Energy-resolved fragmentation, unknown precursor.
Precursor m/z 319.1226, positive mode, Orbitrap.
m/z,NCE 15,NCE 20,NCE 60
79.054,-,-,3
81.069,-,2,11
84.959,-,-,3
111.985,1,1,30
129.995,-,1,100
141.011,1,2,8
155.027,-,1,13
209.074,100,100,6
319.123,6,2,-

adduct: [M+H]+
fragments: 209.074 C10H13N2OS+, 155.027 C6H7N2OS+, 111.985 C4H2NOS+, 81.069 C6H9+
formula: C15H18N4O2S
smiles: Cc1cnc(OCC2CCCN(C(=O)c3cscn3)C2)nc1
